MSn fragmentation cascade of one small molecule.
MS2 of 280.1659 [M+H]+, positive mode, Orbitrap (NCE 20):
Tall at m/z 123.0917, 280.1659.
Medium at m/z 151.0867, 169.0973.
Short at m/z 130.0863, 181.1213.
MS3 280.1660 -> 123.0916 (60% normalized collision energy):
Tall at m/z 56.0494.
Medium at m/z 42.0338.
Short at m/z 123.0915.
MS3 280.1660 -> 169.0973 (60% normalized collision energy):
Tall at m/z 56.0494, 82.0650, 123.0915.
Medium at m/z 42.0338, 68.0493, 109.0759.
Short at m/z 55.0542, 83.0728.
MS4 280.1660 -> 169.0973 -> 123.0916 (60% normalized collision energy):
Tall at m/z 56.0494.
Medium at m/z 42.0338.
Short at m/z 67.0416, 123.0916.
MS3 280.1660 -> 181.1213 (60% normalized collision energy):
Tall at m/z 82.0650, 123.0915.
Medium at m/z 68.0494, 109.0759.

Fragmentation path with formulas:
C14H22N3O3+ -(C7H11NO3)-> C7H11N2+
- Top-ranked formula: C14H21N3O3
- Structure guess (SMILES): Cc1nn(C)c(C)c1CC(=O)N(CC(=O)O)CC1CC1
